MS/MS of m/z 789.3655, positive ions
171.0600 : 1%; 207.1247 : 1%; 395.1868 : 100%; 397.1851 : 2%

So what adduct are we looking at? [2M+H]+
What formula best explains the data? C17H26N6O3S
Common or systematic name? N-[1-(1-ethyl-1H-pyrazol-5-yl)-2-oxopiperidin-3-yl]-1-(2-methylpropyl)-1H-imidazole-4-sulfonamide
Give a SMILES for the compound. CCn1nccc1N1CCCC(NS(=O)(=O)c2cn(CC(C)C)cn2)C1=O
Instrument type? Bruker timsTOF Pro 2
Collision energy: 40 eV
Collision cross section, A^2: 261.4
